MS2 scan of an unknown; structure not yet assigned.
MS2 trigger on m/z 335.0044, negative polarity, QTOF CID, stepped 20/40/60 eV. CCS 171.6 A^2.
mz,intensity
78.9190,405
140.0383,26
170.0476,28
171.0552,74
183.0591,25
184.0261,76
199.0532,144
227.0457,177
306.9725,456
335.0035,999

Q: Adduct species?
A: [M-H]-
Q: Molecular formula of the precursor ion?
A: C14H12BrN2O3-
Q: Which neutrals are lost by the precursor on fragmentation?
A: C2H4 (ethylene) to 306.9725
Q: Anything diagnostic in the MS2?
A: 78.9190 = bromide
Q: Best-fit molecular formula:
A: C14H13BrN2O3
Q: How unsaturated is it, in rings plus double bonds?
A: 9
Q: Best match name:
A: 4-(8-bromo-2,3-dihydro-1,4-benzodioxin-6-yl)-N-methyl-1H-pyrrole-3-carboxamide
Q: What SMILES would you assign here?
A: CNC(=O)c1c[nH]cc1-c1cc(Br)c2c(c1)OCCO2
